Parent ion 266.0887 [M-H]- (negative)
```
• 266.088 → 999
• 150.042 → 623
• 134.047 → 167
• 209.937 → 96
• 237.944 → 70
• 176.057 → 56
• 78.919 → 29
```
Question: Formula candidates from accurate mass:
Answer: C11H14FN5S (+2.2 ppm), C10H13N5O4 (-2.9 ppm), C10H16ClF2N3O (+3.7 ppm); 10 CHNOPSFCl formulas within 5 ppm
Question: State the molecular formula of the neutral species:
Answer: C10H13N5O4
Question: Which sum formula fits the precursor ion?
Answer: C10H12N5O4-
Question: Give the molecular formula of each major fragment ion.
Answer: 176.057 C7H6N5O-, 134.047 C5H4N5-
Question: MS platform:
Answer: Orbitrap ID-X
Question: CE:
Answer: NCE 20%
